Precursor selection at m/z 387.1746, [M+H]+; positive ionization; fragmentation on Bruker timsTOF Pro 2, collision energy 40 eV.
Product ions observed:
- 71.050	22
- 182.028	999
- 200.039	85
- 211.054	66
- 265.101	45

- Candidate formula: C21H26N2O3S
- Can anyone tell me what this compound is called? 4-(3,4-dimethylphenoxy)-1-[2-(oxolan-2-yl)-1,3-thiazole-4-carbonyl]piperidine
- Any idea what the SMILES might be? Cc1ccc(OC2CCN(C(=O)c3csc(C4CCCO4)n3)CC2)cc1C
